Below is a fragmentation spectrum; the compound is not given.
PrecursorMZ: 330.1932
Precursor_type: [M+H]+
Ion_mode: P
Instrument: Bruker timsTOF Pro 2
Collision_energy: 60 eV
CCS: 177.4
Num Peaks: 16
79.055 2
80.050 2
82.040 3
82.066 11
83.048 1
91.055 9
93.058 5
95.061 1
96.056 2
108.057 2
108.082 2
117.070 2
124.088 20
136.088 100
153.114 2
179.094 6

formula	C17H23N5O2
name	1-[(2S)-1-hydroxy-3-phenylpropan-2-yl]-3-({5H,6H,7H,8H-[1,2,4]triazolo[4,3-a]pyridin-3-yl}methyl)urea
smiles	O=C(NCc1nnc2n1CCCC2)NC(CO)Cc1ccccc1
